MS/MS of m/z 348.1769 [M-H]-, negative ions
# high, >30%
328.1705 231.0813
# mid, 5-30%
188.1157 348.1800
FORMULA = C15H28FN3O3S
SMILES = CCCS(=O)(=O)N1CCC(NC(=O)N2CCCC(C)(F)C2)CC1
INSTRUMENT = Bruker timsTOF Pro 2
COLLISION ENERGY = 20 eV
CCS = 183.7
